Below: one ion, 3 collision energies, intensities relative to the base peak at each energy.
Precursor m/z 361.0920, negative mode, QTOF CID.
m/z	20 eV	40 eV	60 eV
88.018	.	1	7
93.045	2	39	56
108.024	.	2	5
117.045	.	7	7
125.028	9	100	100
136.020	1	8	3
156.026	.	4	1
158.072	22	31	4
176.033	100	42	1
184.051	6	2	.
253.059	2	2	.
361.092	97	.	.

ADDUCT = [M-H]-
FORMULA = C17H13F3N4O2
SMILES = Cc1c(C(=O)Nc2ccc(OC(F)F)c(F)c2)cnn1-c1ccccn1
